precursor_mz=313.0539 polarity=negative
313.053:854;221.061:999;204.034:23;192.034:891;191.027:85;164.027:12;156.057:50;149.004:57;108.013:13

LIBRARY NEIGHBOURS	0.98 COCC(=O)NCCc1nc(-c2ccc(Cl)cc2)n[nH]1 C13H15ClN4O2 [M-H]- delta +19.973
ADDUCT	[M-H]-
NEUTRAL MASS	314.0604
FORMULA	C12H15ClN4O2S
FRAGMENTS	221.061 C10H10ClN4-, 192.034 C9H7ClN3-, 156.057 C9H6N3-
GROUPS	sulfonamide, benzene ring, aryl chloride
SMILES	CCS(=O)(=O)NCCc1nc(-c2ccc(Cl)cc2)n[nH]1
NAME	N-{2-[3-(4-chlorophenyl)-1H-1,2,4-triazol-5-yl]ethyl}ethane-1-sulfonamide
INSTRUMENT	Bruker timsTOF Pro 2
COLLISION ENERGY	stepped 20/40/60 eV
CCS	169.8
